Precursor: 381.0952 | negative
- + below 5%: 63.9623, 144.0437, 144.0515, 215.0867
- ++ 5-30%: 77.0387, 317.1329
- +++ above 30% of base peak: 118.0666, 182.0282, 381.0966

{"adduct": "[M-H]-", "neutral_mass": "382.1021", "formula": "C17H22N2O4S2", "groups": "sulfone, urea, thioether, benzene ring", "smiles": "O=C(NC1CCOC2(CCSC2)C1)NC1CS(=O)(=O)c2ccccc21", "instrument": "Bruker timsTOF Pro 2", "collision_energy": "stepped 20/40/60 eV", "ccs": "188.2"}
